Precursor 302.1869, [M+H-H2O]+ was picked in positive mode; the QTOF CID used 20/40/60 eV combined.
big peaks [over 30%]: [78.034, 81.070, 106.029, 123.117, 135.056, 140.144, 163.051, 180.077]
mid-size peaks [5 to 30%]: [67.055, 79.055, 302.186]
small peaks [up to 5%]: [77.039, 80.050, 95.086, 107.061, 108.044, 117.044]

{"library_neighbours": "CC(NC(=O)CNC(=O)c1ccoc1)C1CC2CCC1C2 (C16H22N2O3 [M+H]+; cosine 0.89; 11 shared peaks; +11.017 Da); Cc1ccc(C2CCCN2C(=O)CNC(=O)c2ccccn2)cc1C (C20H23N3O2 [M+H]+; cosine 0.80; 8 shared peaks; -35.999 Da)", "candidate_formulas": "C10H25N9OS (-0.3 ppm), C17H25N3O3 (+1.9 ppm), C12H26ClN7O (+4.5 ppm), C17H28ClF2N (+7.4 ppm); 16 CHNOPSFCl formulas within 10 ppm", "formula": "C17H25N3O3", "fragments": "180.077 C8H10N3O2+, 163.051 C8H7N2O2+, 140.144 C9H18N+, 135.056 C7H7N2O+, 123.117 C9H15+, 106.029 C6H4NO+, 81.070 C6H9+, 78.034 C5H4N+", "smiles": "C1CCCC(C(C)(O)CNC(=O)CNC(=O)c2cccnc2)C1"}
